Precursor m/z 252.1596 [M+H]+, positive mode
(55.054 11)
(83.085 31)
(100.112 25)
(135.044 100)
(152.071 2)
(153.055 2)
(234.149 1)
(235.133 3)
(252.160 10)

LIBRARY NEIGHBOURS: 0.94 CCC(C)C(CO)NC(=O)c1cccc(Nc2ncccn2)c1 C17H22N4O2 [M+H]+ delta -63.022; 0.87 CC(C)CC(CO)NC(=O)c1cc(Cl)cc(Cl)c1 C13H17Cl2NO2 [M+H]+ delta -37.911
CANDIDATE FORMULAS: C14H21NO3 (+0.7 ppm), C12H23F2NS (+1.6 ppm), C11H22FNO4 (-3.8 ppm), C9H22ClN5O (+4.1 ppm), C8H22N5O2P (+4.8 ppm); 6 CHNOPSFCl formulas within 5 ppm
FORMULA: C14H21NO3
PRECURSOR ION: C14H22NO3+
DIAGNOSTIC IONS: 135.044 = methylenedioxybenzyl or methoxybenzoyl
RDBE: 5
SMILES: c1c(OC)cccc1C(=O)NC(CO)CC(C)C
INSTRUMENT: Orbitrap ID-X
COLLISION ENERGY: 20% (normalized)
